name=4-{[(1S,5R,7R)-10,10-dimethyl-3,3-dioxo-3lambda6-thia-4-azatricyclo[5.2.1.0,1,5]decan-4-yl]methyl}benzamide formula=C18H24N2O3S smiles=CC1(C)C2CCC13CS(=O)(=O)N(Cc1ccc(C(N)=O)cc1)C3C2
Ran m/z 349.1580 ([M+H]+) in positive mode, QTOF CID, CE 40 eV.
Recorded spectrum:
strong (>30%): 106.0660 [C7H8N+] 134.0609 [C8H8NO+] 332.1317 [C18H22NO3S+]
medium (5-30%): 79.0548 [C6H7+] 91.0548 [C7H7+] 93.0706 [C7H9+] 105.0339 [C7H5O+] 107.0862 [C8H11+] 135.1177 [C10H15+] 158.0615 [C10H8NO+] 228.1057 [C11H18NO2S+] 268.1694 [C18H22NO+]
